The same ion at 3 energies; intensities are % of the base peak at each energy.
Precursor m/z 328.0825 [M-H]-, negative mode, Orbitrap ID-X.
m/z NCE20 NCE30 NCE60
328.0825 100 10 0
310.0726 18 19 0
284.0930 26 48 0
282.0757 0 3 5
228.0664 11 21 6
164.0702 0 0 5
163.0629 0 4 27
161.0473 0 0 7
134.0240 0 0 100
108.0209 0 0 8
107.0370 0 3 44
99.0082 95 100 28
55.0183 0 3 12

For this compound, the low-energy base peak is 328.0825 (C17H14NO6-) and the high-energy base peak is 134.0240 (C7H4NO2-).
FRAGMENTS: 310.0726 C17H12NO5-, 284.0930 C16H14NO4-, 228.0664 C13H10NO3-, 163.0629 C9H9NO2-, 134.0240 C7H4NO2-, 107.0370 C6H5NO-, 99.0082 C4H3O3-, 55.0183 C3H3O-
FORMULA: C17H15NO6
SMILES: O=C(O)CCC(=O)Nc1ccc(Oc2ccc3c(c2)OCO3)cc1
